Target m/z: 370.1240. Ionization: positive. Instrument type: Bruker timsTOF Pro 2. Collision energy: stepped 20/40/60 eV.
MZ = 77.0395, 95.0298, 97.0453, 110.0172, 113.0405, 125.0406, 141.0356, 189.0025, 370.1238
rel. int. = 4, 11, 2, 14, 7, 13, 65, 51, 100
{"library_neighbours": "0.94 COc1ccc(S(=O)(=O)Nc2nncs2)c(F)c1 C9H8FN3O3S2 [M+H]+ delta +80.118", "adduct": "[M+H]+", "formula": "C16H20FN3O4S", "fragments": "189.0025 C7H6FO3S+, 125.0406 C7H6FO+, 95.0298 C6H4F+", "rdbe": "8", "smiles": "C1CCCC(Cc2nnc(NS(=O)(=O)c3ccc(OC)cc3F)o2)C1"}
